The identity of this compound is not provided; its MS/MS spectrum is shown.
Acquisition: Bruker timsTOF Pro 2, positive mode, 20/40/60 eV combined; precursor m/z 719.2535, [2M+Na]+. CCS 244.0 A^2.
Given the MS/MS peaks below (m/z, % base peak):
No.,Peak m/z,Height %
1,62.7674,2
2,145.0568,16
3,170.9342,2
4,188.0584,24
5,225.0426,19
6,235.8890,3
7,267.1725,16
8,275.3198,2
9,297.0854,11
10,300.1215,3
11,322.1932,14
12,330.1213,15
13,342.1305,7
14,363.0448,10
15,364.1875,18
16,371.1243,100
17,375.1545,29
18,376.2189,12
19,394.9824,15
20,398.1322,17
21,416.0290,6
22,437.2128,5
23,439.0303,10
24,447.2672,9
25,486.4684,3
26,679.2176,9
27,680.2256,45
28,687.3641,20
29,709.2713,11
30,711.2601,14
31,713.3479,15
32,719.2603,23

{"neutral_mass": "348.1335", "fragments": "188.0584 C8H6N5O+", "formula": "C18H16N6O2", "smiles": "o1c(C(C)NC(=O)Nc2cnn(-c3ncccn3)c2)cc2ccccc12"}
